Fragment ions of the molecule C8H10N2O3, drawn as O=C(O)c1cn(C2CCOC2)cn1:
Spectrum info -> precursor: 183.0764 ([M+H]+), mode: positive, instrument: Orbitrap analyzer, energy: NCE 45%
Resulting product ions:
- w, below 5%: 68.0128
- m, 5-30%: 165.0659 [C8H9N2O2+]
- s, above 30% of base peak: 41.0384 [C3H5+]	43.0541 [C3H7+]	71.0488 [C4H7O+]	95.0237 [C4H3N2O+]	113.0343 [C4H5N2O2+]	183.0765 [C8H11N2O3+]
